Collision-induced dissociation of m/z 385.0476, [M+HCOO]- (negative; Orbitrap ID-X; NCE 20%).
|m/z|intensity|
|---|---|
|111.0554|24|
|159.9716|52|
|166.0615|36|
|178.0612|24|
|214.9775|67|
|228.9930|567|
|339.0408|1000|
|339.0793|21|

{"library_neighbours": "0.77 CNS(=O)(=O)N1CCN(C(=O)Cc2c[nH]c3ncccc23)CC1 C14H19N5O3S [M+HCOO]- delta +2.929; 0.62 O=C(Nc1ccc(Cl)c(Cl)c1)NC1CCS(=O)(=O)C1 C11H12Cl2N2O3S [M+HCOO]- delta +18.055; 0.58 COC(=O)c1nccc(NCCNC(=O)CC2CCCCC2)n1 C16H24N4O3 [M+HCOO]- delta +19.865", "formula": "C14H14Cl2N4O2", "precursor_ion": "C15H15Cl2N4O4-", "fragments": "339.0408 C14H13Cl2N4O2-, 214.9775 C8H5Cl2N2O-, 166.0615 C7H8N3O2-", "rdbe": "9", "groups": "amide, tertiary amine, benzene ring, aryl chloride", "smiles": "Cc1noc(C2CN(CC(=O)Nc3ccc(Cl)c(Cl)c3)C2)n1"}
